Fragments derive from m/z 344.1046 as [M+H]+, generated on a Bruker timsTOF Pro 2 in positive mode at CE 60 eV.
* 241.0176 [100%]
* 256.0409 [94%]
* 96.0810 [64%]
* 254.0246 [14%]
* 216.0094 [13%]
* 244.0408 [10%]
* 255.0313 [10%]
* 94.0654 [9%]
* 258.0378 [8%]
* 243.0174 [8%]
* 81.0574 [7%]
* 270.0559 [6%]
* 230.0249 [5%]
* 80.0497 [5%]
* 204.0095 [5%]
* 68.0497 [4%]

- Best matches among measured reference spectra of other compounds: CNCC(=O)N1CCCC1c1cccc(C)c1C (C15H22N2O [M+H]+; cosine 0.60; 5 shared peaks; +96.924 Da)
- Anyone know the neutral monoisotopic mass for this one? 343.0966
- Which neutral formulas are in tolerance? C7H18ClF4N7S (+1.2 ppm), C15H16F3N3OS (+2.1 ppm), C14H18ClF4NO2 (+3.2 ppm), C17H15ClFN5 (-7.8 ppm); 82 CHNOPSFCl formulas within 10 ppm
- Which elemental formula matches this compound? C15H16F3N3OS
- Any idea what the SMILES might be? NC(=O)CN1CCC(c2nc3cc(C(F)(F)F)ccc3s2)CC1
